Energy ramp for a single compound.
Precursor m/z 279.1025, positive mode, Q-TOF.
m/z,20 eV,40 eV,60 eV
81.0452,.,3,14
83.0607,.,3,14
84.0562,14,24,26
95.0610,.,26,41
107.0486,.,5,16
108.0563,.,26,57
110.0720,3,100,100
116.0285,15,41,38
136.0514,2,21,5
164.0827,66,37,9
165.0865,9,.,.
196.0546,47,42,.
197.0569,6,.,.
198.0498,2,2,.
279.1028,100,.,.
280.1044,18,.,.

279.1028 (C11H15N6OS+) dominates at low energy and 110.0720 (C5H8N3+) at high energy.
Ionization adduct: [M+H]+
Identify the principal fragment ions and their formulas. 196.0546 C8H10N3OS+, 164.0827 C8H10N3O+, 136.0514 C6H6N3O+, 116.0285 C3H6N3S+, 110.0720 C5H8N3+, 108.0563 C5H6N3+, 95.0610 C5H7N2+, 84.0562 C3H6N3+
Anyone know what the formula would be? C11H14N6OS
Compound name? 3-[(1-methyl-1H-1,2,4-triazol-5-yl)sulfanyl]-1-(1-methyl-1H-pyrazol-4-yl)pyrrolidin-2-one
What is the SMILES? Cn1cc(N2CCC(Sc3ncnn3C)C2=O)cn1
